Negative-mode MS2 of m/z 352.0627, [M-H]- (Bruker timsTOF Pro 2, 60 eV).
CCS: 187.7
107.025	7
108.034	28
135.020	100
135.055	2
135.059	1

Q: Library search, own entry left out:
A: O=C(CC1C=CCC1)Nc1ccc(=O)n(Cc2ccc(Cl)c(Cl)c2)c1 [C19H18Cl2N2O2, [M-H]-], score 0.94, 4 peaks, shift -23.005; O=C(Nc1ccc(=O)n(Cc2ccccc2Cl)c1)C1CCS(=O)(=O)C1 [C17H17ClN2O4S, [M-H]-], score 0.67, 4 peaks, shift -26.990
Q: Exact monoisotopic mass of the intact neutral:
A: 353.0698
Q: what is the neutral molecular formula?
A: C16H17Cl2N3O2
Q: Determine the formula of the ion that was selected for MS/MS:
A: C16H16Cl2N3O2-
Q: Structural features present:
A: amide; primary amine; benzene ring; pyridine; aryl chloride
Q: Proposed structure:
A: O=C(CC(C)N)Nc1ccc(=O)n(Cc2ccc(Cl)c(Cl)c2)c1
